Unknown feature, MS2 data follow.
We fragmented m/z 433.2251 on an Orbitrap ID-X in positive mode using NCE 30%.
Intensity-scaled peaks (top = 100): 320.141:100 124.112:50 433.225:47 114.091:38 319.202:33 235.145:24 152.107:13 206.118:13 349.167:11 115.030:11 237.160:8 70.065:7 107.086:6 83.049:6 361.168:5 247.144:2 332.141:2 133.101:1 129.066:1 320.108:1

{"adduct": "[M+H]+", "neutral_mass": "432.2173", "fragments": "320.141 C16H19FN3O3+, 124.112 C8H14N+, 114.091 C6H12NO+", "formula": "C22H29FN4O4", "smiles": "C1C2CCCC2(COc2ncc(F)cn2)CN1C(=O)C1CC(=O)N(C2CCOCC2)C1"}
